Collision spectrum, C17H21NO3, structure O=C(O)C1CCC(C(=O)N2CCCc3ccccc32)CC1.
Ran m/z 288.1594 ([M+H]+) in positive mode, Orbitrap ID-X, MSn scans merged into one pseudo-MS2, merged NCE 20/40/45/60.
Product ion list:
[
51.023 | 20 C4H3+
77.038 | 8 C6H5+
79.054 | 8 C6H7+
81.069 | 74 C6H9+
95.049 | 26 C6H7O+
106.065 | 68 C7H8N+
134.096 | 58 C9H12N+
288.159 | 100 C17H22NO3+
]
